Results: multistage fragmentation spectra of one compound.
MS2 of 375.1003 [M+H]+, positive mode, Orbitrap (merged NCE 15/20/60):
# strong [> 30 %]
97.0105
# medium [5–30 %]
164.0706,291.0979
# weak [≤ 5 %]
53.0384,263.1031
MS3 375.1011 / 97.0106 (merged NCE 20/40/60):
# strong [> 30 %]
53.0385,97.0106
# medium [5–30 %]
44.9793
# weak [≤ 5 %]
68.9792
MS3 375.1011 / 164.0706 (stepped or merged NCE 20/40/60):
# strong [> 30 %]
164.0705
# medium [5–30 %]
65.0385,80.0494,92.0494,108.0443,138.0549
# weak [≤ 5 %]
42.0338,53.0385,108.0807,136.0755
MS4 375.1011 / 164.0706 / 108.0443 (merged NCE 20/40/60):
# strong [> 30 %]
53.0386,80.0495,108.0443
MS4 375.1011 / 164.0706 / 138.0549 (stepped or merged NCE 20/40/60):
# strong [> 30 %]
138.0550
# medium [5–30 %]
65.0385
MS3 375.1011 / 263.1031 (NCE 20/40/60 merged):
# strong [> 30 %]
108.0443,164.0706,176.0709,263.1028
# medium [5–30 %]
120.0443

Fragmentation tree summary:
C18H19N2O5S+, minus C13H14N2O5 gives C5H5S+
C18H19N2O5S+, minus C9H9NO3S gives C9H10NO2+, minus C3H4O gives C6H6NO+
C18H19N2O5S+, minus C9H9NO3S gives C9H10NO2+, minus C2H2 gives C7H8NO2+
C18H19N2O5S+, minus C5H4OS gives C13H15N2O4+
{"formula": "C18H18N2O5S", "smiles": "O=C(Nc1ccc2c(c1)OCCO2)C1COCC(=O)N1Cc1cccs1"}
